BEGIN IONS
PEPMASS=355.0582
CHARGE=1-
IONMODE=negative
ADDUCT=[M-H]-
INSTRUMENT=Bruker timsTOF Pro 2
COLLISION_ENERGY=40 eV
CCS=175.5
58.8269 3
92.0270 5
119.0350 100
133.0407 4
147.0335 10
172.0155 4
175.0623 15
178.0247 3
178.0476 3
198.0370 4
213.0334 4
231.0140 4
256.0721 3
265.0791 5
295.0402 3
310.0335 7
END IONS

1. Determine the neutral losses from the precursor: CH3NO (formamide (or NH3 + CO)) to 310.0335
2. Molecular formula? C15H12ClF3N4O
3. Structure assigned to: 4-amino-N-{1-[2-chloro-5-(trifluoromethyl)phenyl]cyclopropyl}pyrimidine-5-carboxamide
4. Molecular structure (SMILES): Nc1ncncc1C(=O)NC1(c2cc(C(F)(F)F)ccc2Cl)CC1
